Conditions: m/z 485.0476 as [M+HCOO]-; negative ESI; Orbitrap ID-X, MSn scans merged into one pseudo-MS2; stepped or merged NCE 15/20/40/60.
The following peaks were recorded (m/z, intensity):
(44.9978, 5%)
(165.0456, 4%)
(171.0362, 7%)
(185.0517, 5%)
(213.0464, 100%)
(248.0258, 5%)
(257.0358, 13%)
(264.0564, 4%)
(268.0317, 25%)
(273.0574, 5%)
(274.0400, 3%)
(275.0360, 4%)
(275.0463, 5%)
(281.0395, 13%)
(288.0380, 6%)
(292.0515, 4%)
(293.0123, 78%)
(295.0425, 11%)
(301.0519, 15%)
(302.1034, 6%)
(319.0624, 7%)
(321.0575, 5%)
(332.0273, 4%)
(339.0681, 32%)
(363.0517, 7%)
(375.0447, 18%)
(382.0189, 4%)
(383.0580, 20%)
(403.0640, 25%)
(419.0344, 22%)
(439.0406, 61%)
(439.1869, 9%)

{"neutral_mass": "440.0499", "precursor_ion": "C19H13ClF3N4O6-", "fragments": "439.0406 C18H11ClF3N4O4-, 419.0344 C18H10ClF2N4O4-, 403.0640 C18H10F3N4O4-, 44.9978 CHO2-", "neutral_losses": "CH2O2 (formic acid from the adduct) to 439.0406", "formula": "C18H12ClF3N4O4", "rdbe": "13", "class": "Organoheterocyclic compounds > Quinolines and derivatives > Quinoline carboxylic acids", "groups": "carboxylic acid, alcohol, aniline nitrogen, benzene ring, pyridine, aryl fluoride, aryl chloride", "smiles": "Nc1nc(-n2cc(C(=O)O)c(=O)c3cc(F)c(N4CC(O)C4)c(Cl)c32)c(F)cc1F", "name": "Delafloxacin"}
